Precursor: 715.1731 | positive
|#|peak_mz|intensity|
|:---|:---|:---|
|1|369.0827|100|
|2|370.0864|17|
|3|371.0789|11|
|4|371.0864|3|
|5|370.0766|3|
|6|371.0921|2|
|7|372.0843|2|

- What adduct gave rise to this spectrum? [2M+Na]+
- What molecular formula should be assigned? C16H18N4OS2
- MS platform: Bruker timsTOF Pro 2
- Energy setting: 40 eV
- Collision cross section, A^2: 242.7
